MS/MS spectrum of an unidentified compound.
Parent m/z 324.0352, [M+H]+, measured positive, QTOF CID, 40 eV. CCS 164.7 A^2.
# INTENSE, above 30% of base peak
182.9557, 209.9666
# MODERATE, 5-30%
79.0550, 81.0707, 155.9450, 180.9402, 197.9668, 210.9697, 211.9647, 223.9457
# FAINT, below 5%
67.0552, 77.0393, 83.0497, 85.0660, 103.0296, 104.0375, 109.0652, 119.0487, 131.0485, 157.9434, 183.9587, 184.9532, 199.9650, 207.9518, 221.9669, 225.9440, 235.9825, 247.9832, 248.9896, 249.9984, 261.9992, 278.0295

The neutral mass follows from [M+H]+ as 324.0352 - 1.0073 = 323.0279 Da.
Elemental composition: C13H14BrN3O2, +3.0 ppm, RDBE 8.
Here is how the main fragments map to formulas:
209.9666 C7H5BrN3+, loss of C6H10O2
197.9668 C6H5BrN3+, loss of C7H10O2
182.9557 C6H4BrN2+, loss of C7H11NO2
180.9402 C6H2BrN2+, loss of C7H13NO2
155.9450 C5H3BrN+, loss of C8H12N2O2
81.0707 C6H9+, loss of C7H6BrN3O2
79.0550 C6H7+, loss of C7H8BrN3O2
Everything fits N#Cc1cc(Br)cnc1NCC(CC(=O)O)C1CC1, a C13H14BrN3O2 molecule.
